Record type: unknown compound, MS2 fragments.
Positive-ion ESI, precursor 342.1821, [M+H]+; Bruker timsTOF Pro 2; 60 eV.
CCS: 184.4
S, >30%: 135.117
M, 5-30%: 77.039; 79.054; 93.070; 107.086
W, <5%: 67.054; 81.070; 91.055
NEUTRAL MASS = 341.1739
PRECURSOR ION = C19H24N3O3+
FRAGMENTS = 135.117 C10H15+; 107.086 C8H11+; 93.070 C7H9+; 81.070 C6H9+; 79.054 C6H7+
FORMULA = C19H23N3O3
GROUPS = ester; pyridine
SMILES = O=C(OCCn1nc2ccccn2c1=O)C12CC3CC(CC(C3)C1)C2
